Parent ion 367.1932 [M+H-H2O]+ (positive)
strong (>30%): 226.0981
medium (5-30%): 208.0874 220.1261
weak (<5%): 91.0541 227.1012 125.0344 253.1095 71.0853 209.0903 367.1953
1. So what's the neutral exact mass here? 384.1969
2. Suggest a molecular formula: C19H25BN4O4
3. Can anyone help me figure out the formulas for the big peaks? 226.0981 C13H12N3O+, 208.0874 C13H10N3+, 91.0541 C7H7+
4. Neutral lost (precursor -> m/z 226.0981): C6H12BNO2
5. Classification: Organic acids and derivatives > Carboxylic acids and derivatives > Amino acids, peptides, and analogues
6. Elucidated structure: CC(C)CC(NC(=O)C(Cc1ccccc1)NC(=O)c1cnccn1)B(O)O
7. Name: Bortezomib
8. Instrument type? Orbitrap ID-X
9. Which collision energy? NCE 30
